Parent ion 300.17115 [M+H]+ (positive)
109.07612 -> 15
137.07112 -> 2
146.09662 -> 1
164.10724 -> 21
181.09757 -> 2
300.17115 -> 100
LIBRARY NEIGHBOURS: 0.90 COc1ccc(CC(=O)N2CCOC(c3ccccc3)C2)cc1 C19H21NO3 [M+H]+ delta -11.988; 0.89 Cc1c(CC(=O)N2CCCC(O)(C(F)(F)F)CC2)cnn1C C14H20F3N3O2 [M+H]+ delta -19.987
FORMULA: C17H21N3O2
FRAGMENTS: 164.10724 C10H14NO+; 109.07612 C6H9N2+
SMILES: Cc1n[nH]c(C)c1CC(=O)N1CCOC(c2ccccc2)C1
INSTRUMENT: Orbitrap ID-X
COLLISION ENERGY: NCE 20
